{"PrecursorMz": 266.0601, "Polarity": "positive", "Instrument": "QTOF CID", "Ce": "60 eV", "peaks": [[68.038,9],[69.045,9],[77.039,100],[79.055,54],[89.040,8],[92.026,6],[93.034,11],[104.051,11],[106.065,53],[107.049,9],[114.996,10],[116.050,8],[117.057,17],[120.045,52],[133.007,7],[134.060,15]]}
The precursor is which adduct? [M+H]+. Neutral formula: C11H11N3O3S. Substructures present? aniline nitrogen, sulfonamide, benzene ring, pyrazole. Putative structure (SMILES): O=S(=O)(c1cn[nH]c1)N1CCOc2ccccc21.
